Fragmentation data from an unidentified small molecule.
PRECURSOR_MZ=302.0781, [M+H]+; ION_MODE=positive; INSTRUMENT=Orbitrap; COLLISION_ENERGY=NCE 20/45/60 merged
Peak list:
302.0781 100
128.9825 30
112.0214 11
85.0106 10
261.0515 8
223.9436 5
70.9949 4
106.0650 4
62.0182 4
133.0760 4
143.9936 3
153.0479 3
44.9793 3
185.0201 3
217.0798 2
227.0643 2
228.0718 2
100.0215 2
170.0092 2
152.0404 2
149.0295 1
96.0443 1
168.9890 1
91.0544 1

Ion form [M+H]+; neutral M computed as 302.0781 - 1.0073 = 301.0708.
Note: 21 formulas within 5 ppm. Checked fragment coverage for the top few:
C15H15N3S2 +0.3 ppm, 94%
C14H17ClFNOS +1.6 ppm, 59%
C10H18F2NO3PS -1.6 ppm, 61%
C12H16FN3OS2 -3.5 ppm, 95%
C12H13F2N3O2S +3.9 ppm, 59%
Tied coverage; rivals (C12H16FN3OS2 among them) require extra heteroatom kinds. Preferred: C15H15N3S2, +0.3 ppm, RDBE 10.
Working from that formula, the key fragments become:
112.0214 C5H6NS+, loss of C10H10N2S
106.0650 C7H8N+, loss of C8H8N2S2
Substructure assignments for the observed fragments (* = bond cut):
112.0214 *c1sc(C)nc1C
106.0650 *Nc1ccc(C)cc1
Spectrum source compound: Cc1ccc(Nc2nc(-c3sc(C)nc3C)cs2)cc1, C15H15N3S2.
